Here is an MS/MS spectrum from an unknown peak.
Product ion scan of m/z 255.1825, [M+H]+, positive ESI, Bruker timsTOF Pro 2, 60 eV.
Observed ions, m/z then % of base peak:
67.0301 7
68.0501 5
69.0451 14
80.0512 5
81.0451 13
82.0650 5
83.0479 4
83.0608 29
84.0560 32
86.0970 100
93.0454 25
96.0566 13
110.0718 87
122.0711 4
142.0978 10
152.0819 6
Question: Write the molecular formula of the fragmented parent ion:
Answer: C12H23N4O2+
Question: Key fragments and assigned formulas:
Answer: 110.0718 C5H8N3+, 96.0566 C4H6N3+, 93.0454 C5H5N2+, 86.0970 C5H12N+, 84.0560 C3H6N3+, 83.0608 C4H7N2+, 81.0451 C4H5N2+, 69.0451 C3H5N2+
Question: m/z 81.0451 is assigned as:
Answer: C4H5N2+
Question: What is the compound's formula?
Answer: C12H22N4O2
Question: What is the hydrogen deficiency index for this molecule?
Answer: 4
Question: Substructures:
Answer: amide, methoxy, tertiary amine, pyrazole
Question: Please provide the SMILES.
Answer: COCCn1ccc(NC(=O)CN(C)C(C)C)n1
